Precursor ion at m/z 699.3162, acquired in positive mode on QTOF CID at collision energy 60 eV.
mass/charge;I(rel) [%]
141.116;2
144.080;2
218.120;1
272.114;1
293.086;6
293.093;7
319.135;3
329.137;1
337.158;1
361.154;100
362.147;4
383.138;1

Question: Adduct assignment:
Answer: [2M+Na]+
Question: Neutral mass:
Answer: 338.1630
Question: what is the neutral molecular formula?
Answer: C20H22N2O3
Question: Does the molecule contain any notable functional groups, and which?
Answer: carboxylic acid; amide; benzene ring; pyridine
Question: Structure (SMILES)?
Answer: Cc1nc(C(=O)N(Cc2ccccc2)C(C)C2CC2)ccc1C(=O)O
